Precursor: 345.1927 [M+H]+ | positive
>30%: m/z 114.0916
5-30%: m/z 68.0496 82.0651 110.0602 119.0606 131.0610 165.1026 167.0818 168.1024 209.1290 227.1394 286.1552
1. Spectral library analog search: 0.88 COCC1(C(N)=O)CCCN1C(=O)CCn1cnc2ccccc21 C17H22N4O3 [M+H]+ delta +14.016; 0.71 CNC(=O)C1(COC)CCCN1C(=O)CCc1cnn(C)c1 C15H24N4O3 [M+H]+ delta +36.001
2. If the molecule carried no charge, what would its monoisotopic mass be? 344.1848
3. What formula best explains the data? C18H24N4O3
4. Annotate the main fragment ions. 227.1394 C11H19N2O3+, 209.1290 C11H17N2O2+, 168.1024 C9H14NO2+, 114.0916 C6H12NO+, 82.0651 C5H8N+
5. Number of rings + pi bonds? 9
6. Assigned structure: CNC(=O)C1(COC)CCCN1C(=O)CCn1cnc2ccccc21
7. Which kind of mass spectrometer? Bruker timsTOF Pro 2
8. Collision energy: 40 eV
9. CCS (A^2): 178.8
